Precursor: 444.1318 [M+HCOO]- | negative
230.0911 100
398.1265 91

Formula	C17H20F3N5OS
Fragments	398.1265 C17H19F3N5OS-; 230.0911 C10H11F3N3-
Smiles	Cc1cnc(CCNC(=O)N2CCN(c3ccc(C(F)(F)F)cn3)CC2)s1
Instrument	Bruker timsTOF Pro 2
Collision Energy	20 eV
Ccs	204.4
